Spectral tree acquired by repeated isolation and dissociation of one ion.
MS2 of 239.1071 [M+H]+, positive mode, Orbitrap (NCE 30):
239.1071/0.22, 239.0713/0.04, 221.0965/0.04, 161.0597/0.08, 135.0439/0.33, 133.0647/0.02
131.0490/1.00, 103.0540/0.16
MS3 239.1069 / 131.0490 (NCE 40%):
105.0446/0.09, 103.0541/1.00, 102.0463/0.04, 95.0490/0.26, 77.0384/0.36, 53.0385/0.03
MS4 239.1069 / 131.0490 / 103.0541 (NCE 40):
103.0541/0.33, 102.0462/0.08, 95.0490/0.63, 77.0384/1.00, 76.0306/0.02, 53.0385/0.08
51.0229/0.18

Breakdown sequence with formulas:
C16H15O2+, minus C7H8O gives C9H7O+, minus CO gives C8H7+
formula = C16H14O2
smiles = COc1ccc(C(=O)C=Cc2ccccc2)cc1
name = 4'-Methoxychalcone
